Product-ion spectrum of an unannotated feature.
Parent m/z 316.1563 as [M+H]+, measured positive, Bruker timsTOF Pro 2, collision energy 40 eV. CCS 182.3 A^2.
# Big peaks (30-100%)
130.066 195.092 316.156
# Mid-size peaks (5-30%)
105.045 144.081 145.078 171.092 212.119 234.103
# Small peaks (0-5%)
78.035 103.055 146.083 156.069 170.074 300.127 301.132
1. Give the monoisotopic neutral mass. 315.1484
2. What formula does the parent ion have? C19H18N5+
3. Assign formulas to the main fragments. 146.083 C9H10N2+, 145.078 C9H9N2+, 130.066 C9H8N+
4. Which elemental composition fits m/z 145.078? C9H9N2+
5. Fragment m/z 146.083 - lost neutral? C10H8N3
6. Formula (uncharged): C19H17N5
7. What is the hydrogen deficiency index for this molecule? 14
8. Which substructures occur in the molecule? aniline nitrogen, benzene ring, pyridine, indole, pyrimidine
9. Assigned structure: Cc1cc(Nc2ccc3[nH]c(C)cc3c2)nc(-c2ccccn2)n1
10. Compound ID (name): 2-methyl-N-[6-methyl-2-(pyridin-2-yl)pyrimidin-4-yl]-1H-indol-5-amine
